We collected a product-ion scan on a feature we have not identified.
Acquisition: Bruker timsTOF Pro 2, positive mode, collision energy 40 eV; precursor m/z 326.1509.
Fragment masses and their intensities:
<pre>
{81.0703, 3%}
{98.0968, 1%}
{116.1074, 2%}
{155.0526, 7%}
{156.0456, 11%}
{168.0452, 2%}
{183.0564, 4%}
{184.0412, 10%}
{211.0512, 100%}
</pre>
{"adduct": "[M+H]+", "neutral_mass": "325.1426", "precursor_ion": "C18H20N3O3+", "fragments": "211.0512 C12H7N2O2+, 183.0564 C11H7N2O+, 81.0703 C6H9+", "formula": "C18H19N3O3", "rdbe": "11", "groups": "amide; alcohol; benzene ring; furan; pyrazole", "smiles": "O=C(NCC1(CO)CCC1)c1c[nH]nc1-c1cc2ccccc2o1"}
